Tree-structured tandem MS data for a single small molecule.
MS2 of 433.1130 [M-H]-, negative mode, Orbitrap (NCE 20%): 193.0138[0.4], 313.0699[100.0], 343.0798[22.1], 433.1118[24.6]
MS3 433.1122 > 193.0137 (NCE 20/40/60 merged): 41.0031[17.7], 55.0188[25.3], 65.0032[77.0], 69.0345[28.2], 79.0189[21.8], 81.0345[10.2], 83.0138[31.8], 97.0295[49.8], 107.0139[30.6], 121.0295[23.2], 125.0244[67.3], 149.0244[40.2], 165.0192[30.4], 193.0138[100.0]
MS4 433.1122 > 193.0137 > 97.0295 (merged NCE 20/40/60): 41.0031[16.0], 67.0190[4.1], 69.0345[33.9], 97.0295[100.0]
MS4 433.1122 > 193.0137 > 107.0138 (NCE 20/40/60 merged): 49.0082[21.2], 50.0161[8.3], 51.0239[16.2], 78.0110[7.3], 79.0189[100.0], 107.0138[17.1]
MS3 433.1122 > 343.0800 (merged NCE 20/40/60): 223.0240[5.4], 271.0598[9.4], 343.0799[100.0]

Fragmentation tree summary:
C21H21O10- -(C12H16O5)-> C9H5O5- -(C4O3)-> C5H5O2-
C21H21O10- -(C12H16O5)-> C9H5O5- -(C3H2O3)-> C6H3O2-
C21H21O10- -(C3H6O3)-> C18H15O7-
1. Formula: C21H22O10
2. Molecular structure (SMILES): O=C1CC(c2ccc(O)cc2)Oc2cc(O)c(C3OC(CO)C(O)C(O)C3O)c(O)c21
3. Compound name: Naringenin-6-C-glucoside
